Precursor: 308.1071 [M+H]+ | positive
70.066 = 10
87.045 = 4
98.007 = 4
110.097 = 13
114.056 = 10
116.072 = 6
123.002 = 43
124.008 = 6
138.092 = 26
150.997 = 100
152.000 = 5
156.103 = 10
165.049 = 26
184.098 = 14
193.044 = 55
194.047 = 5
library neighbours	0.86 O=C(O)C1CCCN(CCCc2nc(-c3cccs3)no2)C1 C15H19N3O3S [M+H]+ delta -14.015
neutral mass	307.0991
formula	C14H17N3O3S
diagnostic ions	70.066 = pyrrolinium (proline/pyrrolidine immonium)
groups	carboxylic acid, tertiary amine, pyrrolidine, thiophene
smiles	c1(-c2cccs2)noc(CCCN2CCCC2C(=O)O)n1
instrument	Bruker timsTOF Pro 2
collision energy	40 eV
ccs	164.9
